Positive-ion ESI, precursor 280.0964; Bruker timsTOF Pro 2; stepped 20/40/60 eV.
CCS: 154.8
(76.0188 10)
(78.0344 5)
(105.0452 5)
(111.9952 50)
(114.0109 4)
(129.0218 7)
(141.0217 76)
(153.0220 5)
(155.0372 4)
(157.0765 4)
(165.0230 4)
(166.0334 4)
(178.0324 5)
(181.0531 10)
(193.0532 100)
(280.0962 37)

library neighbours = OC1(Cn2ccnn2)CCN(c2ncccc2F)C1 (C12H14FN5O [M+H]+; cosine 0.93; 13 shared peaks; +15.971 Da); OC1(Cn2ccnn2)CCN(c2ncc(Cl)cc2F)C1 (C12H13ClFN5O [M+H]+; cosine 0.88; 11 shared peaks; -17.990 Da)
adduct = [M+H]+
neutral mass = 279.0887
formula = C12H14ClN5O
fragments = 193.0532 C10H10ClN2+; 181.0531 C9H10ClN2+; 141.0217 C6H6ClN2+; 111.9952 C5H3ClN+; 76.0188 C5H2N+
smiles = OC1(Cn2ccnn2)CCN(c2ncccc2Cl)C1
